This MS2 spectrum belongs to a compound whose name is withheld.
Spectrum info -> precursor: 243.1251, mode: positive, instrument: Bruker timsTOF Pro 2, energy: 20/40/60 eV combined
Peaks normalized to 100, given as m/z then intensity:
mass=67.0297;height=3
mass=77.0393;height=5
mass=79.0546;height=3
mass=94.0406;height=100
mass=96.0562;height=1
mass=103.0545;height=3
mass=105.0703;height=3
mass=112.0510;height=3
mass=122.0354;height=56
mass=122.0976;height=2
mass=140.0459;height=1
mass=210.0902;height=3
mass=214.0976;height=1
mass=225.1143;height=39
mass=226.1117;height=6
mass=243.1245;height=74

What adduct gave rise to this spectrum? [M+H-H2O]+. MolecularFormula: C13H16N4O2. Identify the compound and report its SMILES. CCn1nncc1C(=O)NCc1ccc(OC)cc1. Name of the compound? 1-ethyl-N-[(4-methoxyphenyl)methyl]-1H-1,2,3-triazole-5-carboxamide.
